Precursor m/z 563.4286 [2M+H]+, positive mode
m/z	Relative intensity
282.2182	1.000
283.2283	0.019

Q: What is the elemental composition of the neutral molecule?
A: C15H27N3O2
Q: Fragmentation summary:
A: 282.2182 C15H28N3O2+
Q: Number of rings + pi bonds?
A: 4
Q: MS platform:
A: Bruker timsTOF Pro 2
Q: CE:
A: 20 eV
Q: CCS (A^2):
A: 247.4
